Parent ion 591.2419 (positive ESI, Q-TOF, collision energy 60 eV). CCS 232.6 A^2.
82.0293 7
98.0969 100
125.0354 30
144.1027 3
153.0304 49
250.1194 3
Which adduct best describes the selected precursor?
[2M+H]+
What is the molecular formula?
C13H17N3O5
What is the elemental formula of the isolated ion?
C26H35N6O10+
Which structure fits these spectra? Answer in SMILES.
O=C(Cn1ccc(=O)[nH]c1=O)NC1(C(=O)O)CCCCC1
Give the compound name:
1-[2-(2,4-dioxo-1,2,3,4-tetrahydropyrimidin-1-yl)acetamido]cyclohexane-1-carboxylic acid
